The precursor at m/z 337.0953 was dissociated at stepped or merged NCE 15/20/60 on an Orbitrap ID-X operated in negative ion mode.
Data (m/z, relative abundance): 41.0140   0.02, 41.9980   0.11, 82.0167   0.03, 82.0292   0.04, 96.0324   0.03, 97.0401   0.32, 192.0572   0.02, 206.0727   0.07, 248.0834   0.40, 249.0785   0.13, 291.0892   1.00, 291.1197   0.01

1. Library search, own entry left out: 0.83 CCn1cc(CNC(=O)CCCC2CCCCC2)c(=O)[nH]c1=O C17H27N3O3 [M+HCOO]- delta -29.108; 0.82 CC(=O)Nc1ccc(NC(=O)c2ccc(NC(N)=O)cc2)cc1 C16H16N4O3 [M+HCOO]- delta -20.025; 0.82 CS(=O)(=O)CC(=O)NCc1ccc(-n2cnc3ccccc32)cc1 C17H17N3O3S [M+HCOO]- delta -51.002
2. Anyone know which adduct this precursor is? [M+HCOO]-
3. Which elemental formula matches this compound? C13H13FN4O3
4. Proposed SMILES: Cc1cc(NC(=O)CNc2ccc(F)c(C(N)=O)c2)no1
5. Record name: 2-fluoro-5-({[(5-methyl-1,2-oxazol-3-yl)carbamoyl]methyl}amino)benzamide
